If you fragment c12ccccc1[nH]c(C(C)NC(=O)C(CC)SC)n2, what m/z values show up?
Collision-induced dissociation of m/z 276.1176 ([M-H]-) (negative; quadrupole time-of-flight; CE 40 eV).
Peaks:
big peaks (>30%): [117.046 / 143.062 / 160.089]
mid-size peaks (5-30%): [86.062]
small peaks (<5%): [158.073]
